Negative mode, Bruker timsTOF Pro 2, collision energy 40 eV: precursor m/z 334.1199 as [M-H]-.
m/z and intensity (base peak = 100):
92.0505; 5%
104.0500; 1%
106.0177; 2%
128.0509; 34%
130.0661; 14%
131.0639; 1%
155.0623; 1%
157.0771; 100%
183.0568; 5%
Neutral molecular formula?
C19H17N3O3
Tentative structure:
O=C(Cc1cnn(-c2ccccc2)c1)NCc1ccc(C(=O)O)cc1
